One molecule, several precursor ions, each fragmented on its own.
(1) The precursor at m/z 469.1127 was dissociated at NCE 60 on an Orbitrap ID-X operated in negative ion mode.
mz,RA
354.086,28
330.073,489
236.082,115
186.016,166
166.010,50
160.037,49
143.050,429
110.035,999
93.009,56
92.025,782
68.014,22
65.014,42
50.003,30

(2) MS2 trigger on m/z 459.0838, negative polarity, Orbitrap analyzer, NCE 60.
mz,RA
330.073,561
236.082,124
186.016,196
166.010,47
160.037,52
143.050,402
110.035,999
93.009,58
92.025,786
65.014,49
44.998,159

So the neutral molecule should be 424.1145 from 469.1127 as [M+HCOO]-; 424.1144 from 459.0838 as [M+Cl]-.
{"formula": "C22H15F3N4O2", "fragments": "from the [M+Cl]- precursor, 160.037 C7H5F3N-, 143.050 C10H7O-, 110.035 C4H4N3O-, 93.009 C4HN2O-, 92.025 C4H2N3-", "smiles": "Nc1nccc(Oc2ccc3c(C(=O)Nc4cccc(C(F)(F)F)c4)cccc3c2)n1"}
